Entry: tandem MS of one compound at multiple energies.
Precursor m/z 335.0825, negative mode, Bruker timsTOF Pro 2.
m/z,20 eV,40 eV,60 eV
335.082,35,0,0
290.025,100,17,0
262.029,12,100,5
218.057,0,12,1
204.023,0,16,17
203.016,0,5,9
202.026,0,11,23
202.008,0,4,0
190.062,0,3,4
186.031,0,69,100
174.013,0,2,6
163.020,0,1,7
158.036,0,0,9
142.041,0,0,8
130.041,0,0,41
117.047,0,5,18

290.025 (C12H8N3O4S-) is most intense at low collision energy but is overtaken by 186.031 (C9H4N3O2-) at high collision energy.
What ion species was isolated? [M-H]-. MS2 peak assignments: 290.025 C12H8N3O4S-; 262.029 C11H8N3O3S-; 218.057 C10H8N3O3-; 204.023 C9H6N3OS-; 202.026 C9H4N3O3-; 186.031 C9H4N3O2-; 130.041 C7H4N3-. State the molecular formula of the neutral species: C14H16N4O4S. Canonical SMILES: COC(=O)c1cc(C)nc2nc(SCC(=O)N(C)C)[nH]c(=O)c12.
